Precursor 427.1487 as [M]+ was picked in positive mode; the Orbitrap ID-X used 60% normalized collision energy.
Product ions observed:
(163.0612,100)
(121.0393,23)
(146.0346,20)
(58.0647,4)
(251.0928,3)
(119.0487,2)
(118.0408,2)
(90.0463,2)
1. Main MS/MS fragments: 163.0612 C7H7N4O+, 146.0346 C7H4N3O+, 58.0647 C3H8N+
2. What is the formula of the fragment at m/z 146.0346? C7H4N3O+
3. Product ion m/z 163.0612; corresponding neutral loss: C13H14NO5
4. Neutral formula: C20H21N5O6
5. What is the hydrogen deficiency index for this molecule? 13
6. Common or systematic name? (2S)-2-[[4-[2-(4-hydroxy-2-imino-1,7-dihydropyrrolo[2,3-d]pyrimidin-5-yl)ethyl]benzoyl]amino]pentanedioic acid
7. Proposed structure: Nc1nc(=O)c2c(CCc3ccc(C(=O)NC(CCC(=O)O)C(=O)O)cc3)c[nH]c2[nH]1
